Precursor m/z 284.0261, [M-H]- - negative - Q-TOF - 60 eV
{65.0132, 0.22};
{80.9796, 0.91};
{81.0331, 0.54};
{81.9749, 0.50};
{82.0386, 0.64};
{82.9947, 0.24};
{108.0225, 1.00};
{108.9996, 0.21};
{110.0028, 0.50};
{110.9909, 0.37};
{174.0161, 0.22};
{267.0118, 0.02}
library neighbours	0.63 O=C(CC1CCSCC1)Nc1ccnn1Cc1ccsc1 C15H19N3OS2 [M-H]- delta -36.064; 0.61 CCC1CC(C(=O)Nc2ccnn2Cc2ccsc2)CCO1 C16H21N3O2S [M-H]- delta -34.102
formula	C11H12ClN3O2S
precursor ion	C11H11ClN3O2S-
fragments	82.9947 C4H3S-, 80.9796 C4HS-, 65.0132 C3HN2-
smiles	COCC(=O)Nc1ccnn1Cc1ccc(Cl)s1
